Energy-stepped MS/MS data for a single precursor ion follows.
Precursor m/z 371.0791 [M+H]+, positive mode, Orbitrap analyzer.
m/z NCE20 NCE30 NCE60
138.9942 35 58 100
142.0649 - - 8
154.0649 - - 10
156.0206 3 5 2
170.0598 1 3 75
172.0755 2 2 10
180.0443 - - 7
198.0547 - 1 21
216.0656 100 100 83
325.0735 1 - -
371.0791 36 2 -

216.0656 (C12H10NO3+) is most intense at low collision energy but is overtaken by 138.9942 (C7H4ClO+) at high collision energy.
FRAGMENTS: 216.0656 C12H10NO3+, 198.0547 C12H8NO2+, 170.0598 C11H8NO+, 138.9942 C7H4ClO+
FORMULA: C19H15ClN2O4
SMILES: O=C(NC(Cc1cc(=O)[nH]c2ccccc12)C(=O)O)c1ccccc1Cl
